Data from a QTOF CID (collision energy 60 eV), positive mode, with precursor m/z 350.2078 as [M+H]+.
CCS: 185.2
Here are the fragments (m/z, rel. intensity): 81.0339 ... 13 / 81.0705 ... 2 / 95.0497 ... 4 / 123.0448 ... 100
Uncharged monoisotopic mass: 349.2002
Can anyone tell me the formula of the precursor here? C18H28N3O4+
Fragmentation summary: 123.0448 C7H7O2+; 95.0497 C6H7O+; 81.0339 C5H5O+
Neutral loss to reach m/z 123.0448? C11H21N3O2
Based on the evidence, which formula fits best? C18H27N3O4
Structure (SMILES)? Cc1cc(C(=O)N2CCN(C(=O)NC3CCC(O)CC3)CC2)c(C)o1
